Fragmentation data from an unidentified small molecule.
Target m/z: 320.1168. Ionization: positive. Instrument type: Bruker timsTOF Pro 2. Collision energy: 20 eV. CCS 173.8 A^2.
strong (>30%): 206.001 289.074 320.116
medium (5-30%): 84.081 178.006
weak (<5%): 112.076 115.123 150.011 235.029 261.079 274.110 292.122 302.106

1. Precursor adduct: [M+H]+
2. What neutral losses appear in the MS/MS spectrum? CH5N (methylamine) to 289.074
3. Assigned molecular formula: C16H18ClN3O2
4. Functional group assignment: amide, secondary amine, benzene ring, piperidine, aryl chloride
5. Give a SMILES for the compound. c1cc(Cl)ccc1-c1nocc1C(=O)N1CCCC(NC)C1
